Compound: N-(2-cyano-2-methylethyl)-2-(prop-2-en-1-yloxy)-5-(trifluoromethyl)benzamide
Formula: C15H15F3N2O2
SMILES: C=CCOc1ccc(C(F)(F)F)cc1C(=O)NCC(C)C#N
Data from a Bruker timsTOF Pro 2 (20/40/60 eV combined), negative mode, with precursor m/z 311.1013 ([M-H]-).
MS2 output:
73.008 <2>
93.014 <3>
121.010 <10>
132.019 <2>
141.016 <12>
160.015 <2>
161.022 <26>
244.059 <100>
311.102 <13>
Ion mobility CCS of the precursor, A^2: 165.0
